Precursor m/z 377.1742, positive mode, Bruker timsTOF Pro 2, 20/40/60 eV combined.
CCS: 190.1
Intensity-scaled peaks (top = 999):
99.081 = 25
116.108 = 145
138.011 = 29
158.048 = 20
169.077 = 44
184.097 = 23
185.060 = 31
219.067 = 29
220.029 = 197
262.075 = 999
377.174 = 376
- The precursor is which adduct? [M+H]+
- Assigned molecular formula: C19H25ClN4O2
- Which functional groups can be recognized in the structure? alcohol; urea; benzene ring; pyrrolidine; pyrazole; aryl chloride
- Any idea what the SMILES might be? CC(C)c1c(NC(=O)N2CCCC2(C)CO)cnn1-c1ccccc1Cl
